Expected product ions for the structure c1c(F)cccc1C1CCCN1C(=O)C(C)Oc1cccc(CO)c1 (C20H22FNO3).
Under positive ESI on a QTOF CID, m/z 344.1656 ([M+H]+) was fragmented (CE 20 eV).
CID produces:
326.1558	100	C20H21FNO2+
298.1606	50	C19H21FNO+
164.0875	48	C10H11FN+
135.0810	18	C9H11O+
344.1667	11	C20H23FNO3+
269.1345	8
281.1337	7
107.0499	7
255.1186	6
221.1217	6	C13H16FNO+
190.1035	5	C12H13FN+
133.0651	4	C9H9O+
CCS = 177.4
